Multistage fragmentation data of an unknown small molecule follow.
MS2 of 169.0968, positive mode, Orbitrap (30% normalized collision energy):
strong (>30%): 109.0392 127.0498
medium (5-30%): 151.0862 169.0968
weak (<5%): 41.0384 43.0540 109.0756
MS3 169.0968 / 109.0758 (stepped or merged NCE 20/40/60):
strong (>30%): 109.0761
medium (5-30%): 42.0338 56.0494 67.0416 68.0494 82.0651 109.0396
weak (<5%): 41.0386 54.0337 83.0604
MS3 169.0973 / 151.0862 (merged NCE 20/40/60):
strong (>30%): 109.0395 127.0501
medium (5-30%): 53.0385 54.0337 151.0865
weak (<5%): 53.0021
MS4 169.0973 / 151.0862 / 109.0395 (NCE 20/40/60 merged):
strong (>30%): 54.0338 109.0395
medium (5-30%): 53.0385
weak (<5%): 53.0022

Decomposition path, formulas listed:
C8H13N2O2+, minus C2H4O2 gives C6H9N2+
C8H13N2O2+, minus H2O gives C8H11N2O+, minus C3H6 gives C5H5N2O+
1. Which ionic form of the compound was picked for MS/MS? [M+H]+
2. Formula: C8H12N2O2
3. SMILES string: Cc1cc(C(=O)O)nn1C(C)C
